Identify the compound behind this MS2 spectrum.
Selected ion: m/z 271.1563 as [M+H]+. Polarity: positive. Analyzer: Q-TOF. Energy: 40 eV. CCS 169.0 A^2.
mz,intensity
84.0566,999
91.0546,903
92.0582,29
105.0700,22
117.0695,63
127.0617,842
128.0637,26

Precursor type [M+H]+; M(neutral) = 271.1563 - 1.0073 = 270.1490 Da.
16 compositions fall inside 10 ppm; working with C15H18N4O (+3.6 ppm; RDBE 9).
Interpreting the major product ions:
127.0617 C4H7N4O+, loss of C11H12
117.0695 C9H9+, loss of C6H10N4O
91.0546 C7H7+, loss of C8H12N4O; benzyl/tropylium
84.0566 C3H6N3+, loss of C12H13NO
Substructure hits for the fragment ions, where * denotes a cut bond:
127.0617 *NC(=O)c1cnnn1C
91.0546 *C(*)c1ccccc1
84.0566 *c1cnnn1C
The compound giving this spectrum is N-[cyclobutyl(phenyl)methyl]-1-methyl-1H-1,2,3-triazole-5-carboxamide, C15H18N4O, SMILES Cn1nncc1C(=O)NC(c1ccccc1)C1CCC1.
